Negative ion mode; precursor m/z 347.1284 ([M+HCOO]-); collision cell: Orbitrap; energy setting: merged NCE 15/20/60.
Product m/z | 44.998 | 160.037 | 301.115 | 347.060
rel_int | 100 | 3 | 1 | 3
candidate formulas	C13H22N2O4S (+0.6 ppm), C11H24FO6P (+2.5 ppm), C10H23FN2O5S (-3.2 ppm), C14H15FN6O (+3.5 ppm), C8H17F3N6O3 (-4.1 ppm); 19 CHNOPSFCl formulas within 5 ppm
formula	C13H22N2O4S
fragments	44.998 CHO2-
smiles	CC(C)(C)OC(=O)N1CC(O)CC1C(=O)N1CCSC1
